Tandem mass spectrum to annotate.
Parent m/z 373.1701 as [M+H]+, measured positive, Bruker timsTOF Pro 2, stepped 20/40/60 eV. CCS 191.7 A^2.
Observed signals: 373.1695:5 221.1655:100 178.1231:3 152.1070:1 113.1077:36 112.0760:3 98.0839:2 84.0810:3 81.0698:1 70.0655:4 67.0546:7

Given [M+H]+, one obtains M = 373.1701 - 1.0073 = 372.1628 Da.
Mass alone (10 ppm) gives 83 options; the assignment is C19H24N4O2S, error +2.2 ppm, RDBE 10.
Annotated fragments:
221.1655 C13H21N2O+, loss of C6H4N2OS
178.1231 C11H16NO+, loss of C8H9N3OS
113.1077 C6H13N2+, loss of C13H12N2O2S
70.0655 C4H8N+, loss of C15H17N3O2S
67.0546 C5H7+, loss of C14H18N4O2S
Annotated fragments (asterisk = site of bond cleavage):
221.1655 *C(C)N1CCN(C(=O)CC2C=CCC2)CC1
178.1231 *CCN(CC*)C(=O)CC1C=CCC1
113.1077 *C(C)N1CCN(*)CC1
67.0546 *C1C=CCC1
Our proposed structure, C1CN(C(=O)CC2C=CCC2)CCN1C(C)c1nc(-c2cccs2)no1, matches the formula C19H24N4O2S.
